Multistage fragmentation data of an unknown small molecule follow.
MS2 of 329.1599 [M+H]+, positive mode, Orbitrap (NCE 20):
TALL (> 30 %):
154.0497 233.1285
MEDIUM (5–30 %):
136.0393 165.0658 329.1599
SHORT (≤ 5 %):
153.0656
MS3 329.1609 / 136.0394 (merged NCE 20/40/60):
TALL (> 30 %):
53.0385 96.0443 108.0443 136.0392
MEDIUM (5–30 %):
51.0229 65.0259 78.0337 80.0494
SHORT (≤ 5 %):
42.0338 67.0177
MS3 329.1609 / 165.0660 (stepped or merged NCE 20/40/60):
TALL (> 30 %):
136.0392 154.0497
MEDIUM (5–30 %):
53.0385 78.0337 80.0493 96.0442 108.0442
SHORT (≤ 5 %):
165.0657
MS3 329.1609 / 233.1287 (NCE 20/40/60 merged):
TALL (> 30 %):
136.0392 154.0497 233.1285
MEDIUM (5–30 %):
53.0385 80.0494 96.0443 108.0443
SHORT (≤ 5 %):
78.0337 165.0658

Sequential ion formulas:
C17H21N4O3+, minus C10H15N3O gives C7H6NO2+
C17H21N4O3+, minus C9H12N2O gives C8H9N2O2+
C17H21N4O3+, minus C4H4N2O gives C13H17N2O2+
{"formula": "C17H20N4O3", "smiles": "n1cccnc1OCC1CCN(C(=O)c2cccn(C)c2=O)CC1"}
